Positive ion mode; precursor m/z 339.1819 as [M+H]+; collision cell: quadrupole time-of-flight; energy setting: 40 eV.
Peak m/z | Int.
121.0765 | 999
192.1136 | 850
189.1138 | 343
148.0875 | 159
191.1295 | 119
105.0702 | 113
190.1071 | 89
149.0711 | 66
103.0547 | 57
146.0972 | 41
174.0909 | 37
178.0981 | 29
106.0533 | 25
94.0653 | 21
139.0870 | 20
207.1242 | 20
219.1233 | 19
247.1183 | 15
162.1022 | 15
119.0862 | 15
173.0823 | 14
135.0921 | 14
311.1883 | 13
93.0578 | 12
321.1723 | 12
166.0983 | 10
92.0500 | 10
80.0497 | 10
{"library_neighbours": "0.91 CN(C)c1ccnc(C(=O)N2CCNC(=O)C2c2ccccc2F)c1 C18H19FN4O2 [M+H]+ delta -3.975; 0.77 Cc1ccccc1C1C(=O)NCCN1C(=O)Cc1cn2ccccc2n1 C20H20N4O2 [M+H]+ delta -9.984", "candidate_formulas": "C19H22N4O2 (+1.0 ppm), C12H27FN6S2 (+7.0 ppm), C17H21F3N4 (+8.3 ppm); 39 CHNOPSFCl formulas within 10 ppm", "formula": "C19H22N4O2", "precursor_ion": "C19H23N4O2+", "name": "4-[4-(dimethylamino)pyridine-2-carbonyl]-3-(2-methylphenyl)piperazin-2-one", "smiles": "Cc1ccccc1C1C(=O)NCCN1C(=O)c1cc(N(C)C)ccn1"}
